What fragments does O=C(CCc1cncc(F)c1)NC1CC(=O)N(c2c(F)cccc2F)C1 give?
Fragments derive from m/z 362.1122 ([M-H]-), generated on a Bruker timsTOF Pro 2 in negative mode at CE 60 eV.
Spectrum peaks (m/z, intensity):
mz = np.array([96.026,122.042,128.031,136.021,95.032,128.034,76.019,149.049,111.023,124.055,149.030,74.004,108.027,150.036,124.058])
abundance = np.array([100.0,51.0,40.7,30.6,16.2,11.4,9.0,6.7,4.9,4.1,3.7,2.8,2.7,2.3,2.1])
annotation = ["C5H3FN-","C7H5FN-","C6H4F2N-","C7H3FNO-","","","C5H2N-","","","","","C5N-","","C8H5FNO-",""]
Collision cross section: 186.4
